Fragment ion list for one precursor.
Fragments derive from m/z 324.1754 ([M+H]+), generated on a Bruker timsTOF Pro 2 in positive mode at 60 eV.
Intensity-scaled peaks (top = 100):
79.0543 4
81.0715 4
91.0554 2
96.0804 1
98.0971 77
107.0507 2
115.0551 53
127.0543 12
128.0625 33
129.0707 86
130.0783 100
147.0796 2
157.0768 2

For [M+H]+ the neutral molecule weighs 324.1754 - 1.0073 = 323.1681.
Mass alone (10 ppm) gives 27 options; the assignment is C16H25N3O2S, error +4.3 ppm, RDBE 6.
Peak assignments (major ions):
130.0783 C10H10+, loss of C6H16N3O2S
129.0707 C10H9+, loss of C6H17N3O2S
128.0625 C10H8+, loss of C6H18N3O2S
115.0551 C9H7+, loss of C7H19N3O2S
98.0971 C6H12N+, loss of C10H14N2O2S
Substructures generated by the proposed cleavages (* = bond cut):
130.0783 *c1ccc2c(c1)C(*)CCC2
129.0707 *c1ccc2c(c1)C(*)CCC2
128.0625 *c1ccc2c(c1)C(*)CCC2
98.0971 *C1CCCCNC1
Compound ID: 8-[(azepan-3-yl)amino]-5,6,7,8-tetrahydronaphthalene-2-sulfonamide; molecular formula C16H25N3O2S; SMILES NS(=O)(=O)c1ccc2c(c1)C(NC1CCCCNC1)CCC2
